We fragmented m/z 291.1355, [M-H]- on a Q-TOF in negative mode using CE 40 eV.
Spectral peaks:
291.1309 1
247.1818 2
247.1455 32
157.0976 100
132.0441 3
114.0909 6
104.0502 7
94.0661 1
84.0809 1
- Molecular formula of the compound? C15H20N2O4
- 2D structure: CC1OCCN(C(=O)NCc2ccc(C(=O)O)cc2)C1C
